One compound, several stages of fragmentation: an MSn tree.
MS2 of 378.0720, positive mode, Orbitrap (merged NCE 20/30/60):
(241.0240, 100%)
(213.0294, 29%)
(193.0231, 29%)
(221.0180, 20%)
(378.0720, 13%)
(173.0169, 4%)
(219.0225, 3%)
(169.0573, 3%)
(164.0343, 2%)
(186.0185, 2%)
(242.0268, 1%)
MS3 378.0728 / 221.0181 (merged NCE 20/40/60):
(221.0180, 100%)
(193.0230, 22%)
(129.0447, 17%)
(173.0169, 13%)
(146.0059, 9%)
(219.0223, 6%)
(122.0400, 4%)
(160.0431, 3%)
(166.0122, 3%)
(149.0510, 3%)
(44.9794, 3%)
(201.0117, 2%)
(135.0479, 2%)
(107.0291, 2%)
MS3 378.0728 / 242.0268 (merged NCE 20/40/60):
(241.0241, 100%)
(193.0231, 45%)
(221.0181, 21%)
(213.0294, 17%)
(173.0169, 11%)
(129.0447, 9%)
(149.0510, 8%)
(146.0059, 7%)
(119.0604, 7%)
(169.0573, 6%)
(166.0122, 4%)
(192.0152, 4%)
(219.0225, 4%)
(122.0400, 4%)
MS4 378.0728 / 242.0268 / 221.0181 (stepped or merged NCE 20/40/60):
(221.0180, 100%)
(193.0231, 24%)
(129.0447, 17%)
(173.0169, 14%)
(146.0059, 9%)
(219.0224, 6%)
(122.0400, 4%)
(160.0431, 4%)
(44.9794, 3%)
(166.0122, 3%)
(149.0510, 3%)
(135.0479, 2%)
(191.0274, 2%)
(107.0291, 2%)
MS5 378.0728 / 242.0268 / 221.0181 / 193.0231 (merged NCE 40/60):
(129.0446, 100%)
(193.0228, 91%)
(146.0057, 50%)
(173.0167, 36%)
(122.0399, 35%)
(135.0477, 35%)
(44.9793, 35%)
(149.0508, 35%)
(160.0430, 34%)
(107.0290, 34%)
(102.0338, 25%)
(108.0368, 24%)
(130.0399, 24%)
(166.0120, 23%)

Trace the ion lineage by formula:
C17H14F2N3O3S+, minus C7H8FNO2 gives C10H6FN2OS+
{"adduct": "[M+H]+", "formula": "C17H13F2N3O3S", "smiles": "Cc1cc(C(F)F)nc2sc(C(=O)Nc3ccc4c(c3)OCO4)c(N)c12"}
